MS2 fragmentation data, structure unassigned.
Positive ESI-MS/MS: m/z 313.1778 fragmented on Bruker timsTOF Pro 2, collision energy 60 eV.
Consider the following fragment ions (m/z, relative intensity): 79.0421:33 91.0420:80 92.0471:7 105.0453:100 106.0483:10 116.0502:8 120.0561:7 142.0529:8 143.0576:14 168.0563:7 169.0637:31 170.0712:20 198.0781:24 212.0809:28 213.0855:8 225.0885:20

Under [M+H]+, neutral M equals 313.1778 - 1.0073 = 312.1705 Da.
Exam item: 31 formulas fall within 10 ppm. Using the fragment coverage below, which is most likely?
C13H21FN6O2 -1.5 ppm, 72%
C16H20N6O +2.1 ppm, 90%
C14H25N4O2P -3.2 ppm, 78%
C15H24N2O5 +6.4 ppm, 76%
C9H25N6O4P +9.7 ppm, 58%
Fragment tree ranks C16H20N6O first (+2.1 ppm, RDBE 10).
Assign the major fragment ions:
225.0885 C11H9N6+, loss of C5H12O
198.0781 C10H8N5+, loss of C6H13NO
79.0421 C5H5N+, loss of C11H16N5O
The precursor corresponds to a C16H20N6O species with structure CC(C)CC(O)CNc1ccc2nnc(-c3ccncc3)n2n1.
Note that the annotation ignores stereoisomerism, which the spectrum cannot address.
